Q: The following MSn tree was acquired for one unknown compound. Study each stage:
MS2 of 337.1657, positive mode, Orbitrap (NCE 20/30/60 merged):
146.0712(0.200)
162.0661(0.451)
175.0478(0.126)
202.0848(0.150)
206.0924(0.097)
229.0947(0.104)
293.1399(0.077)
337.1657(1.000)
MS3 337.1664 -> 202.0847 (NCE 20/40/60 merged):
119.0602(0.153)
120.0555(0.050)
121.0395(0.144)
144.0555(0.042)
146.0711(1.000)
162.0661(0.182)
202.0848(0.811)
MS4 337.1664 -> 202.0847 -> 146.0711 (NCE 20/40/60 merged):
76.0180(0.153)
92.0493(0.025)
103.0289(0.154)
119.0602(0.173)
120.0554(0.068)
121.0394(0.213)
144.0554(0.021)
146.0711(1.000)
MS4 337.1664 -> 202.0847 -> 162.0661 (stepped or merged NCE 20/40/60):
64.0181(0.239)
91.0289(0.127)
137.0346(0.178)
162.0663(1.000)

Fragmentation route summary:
C19H21N4O2+ -(C9H11O)-> C10H10N4O+ -(C2H2NO)-> C8H8N3+
C19H21N4O2+ -(C9H11O)-> C10H10N4O+ -(C2H2N)-> C8H8N3O+
{"adduct": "[M+H]+", "formula": "C19H20N4O2", "smiles": "c1ccc(CCc2nc(-c3ccnc(N4CCOCC4)c3)no2)cc1", "name": "4-{4-[5-(2-PHENYLETHYL)-1,2,4-OXADIAZOL-3-YL]PYRIDIN-2-YL}MORPHOLINE"}
